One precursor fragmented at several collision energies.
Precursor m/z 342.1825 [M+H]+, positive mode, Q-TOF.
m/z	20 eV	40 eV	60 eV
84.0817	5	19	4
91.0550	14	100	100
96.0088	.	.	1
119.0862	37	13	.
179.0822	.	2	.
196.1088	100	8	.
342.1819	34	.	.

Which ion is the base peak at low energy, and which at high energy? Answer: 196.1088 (C9H14N3O2+) and 91.0550 (C7H7+), respectively.
{"fragments": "196.1088 C9H14N3O2+, 119.0862 C9H11+, 91.0550 C7H7+, 84.0817 C5H10N+", "formula": "C19H23N3O3", "name": "N-[1-(2-phenylbutanoyl)piperidin-4-yl]-1,2-oxazole-3-carboxamide", "smiles": "CCC(C(=O)N1CCC(NC(=O)c2ccon2)CC1)c1ccccc1"}
